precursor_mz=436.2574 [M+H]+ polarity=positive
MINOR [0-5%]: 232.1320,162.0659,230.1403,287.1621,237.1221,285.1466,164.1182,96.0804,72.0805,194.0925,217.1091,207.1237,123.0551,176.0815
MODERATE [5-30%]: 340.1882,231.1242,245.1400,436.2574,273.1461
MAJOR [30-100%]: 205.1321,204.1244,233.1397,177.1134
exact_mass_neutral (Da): 435.2495. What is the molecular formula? C22H29N9O. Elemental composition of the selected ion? C22H30N9O+. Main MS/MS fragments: 233.1397 C12H17N4O+; 205.1321 C10H15N5+; 204.1244 C10H14N5+. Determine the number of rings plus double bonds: 13. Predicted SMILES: CN(C(=O)c1ccc(N2CCCC2)nn1)C1CN(c2ccc3nnc(C(C)(C)C)n3n2)C1. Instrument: Orbitrap ID-X. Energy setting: NCE 30%.
